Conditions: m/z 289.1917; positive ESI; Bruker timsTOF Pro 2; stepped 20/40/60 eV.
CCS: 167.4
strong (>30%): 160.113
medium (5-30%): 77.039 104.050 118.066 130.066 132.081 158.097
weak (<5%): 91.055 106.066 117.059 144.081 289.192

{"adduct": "[M+H]+", "formula": "C17H24N2O2", "precursor_ion": "C17H25N2O2+", "fragments": "160.113 C11H14N+; 132.081 C9H10N+; 104.050 C7H6N+", "smiles": "CN(CC1(C(=O)O)CC1)C1CCCN(c2ccccc2)C1", "name": "1-{[methyl(1-phenylpiperidin-3-yl)amino]methyl}cyclopropane-1-carboxylic acid"}
